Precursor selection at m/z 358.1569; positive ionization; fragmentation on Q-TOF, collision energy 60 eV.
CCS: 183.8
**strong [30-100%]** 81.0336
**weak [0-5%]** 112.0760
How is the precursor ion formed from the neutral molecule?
[M+H]+
Formula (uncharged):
C19H20FN3O3
Assigned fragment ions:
81.0336 C5H5O+
What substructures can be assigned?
tertiary amine, benzene ring, furan, aryl fluoride
Can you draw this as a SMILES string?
Fc1ccccc1-c1noc(CN(Cc2ccco2)CC2CCCO2)n1
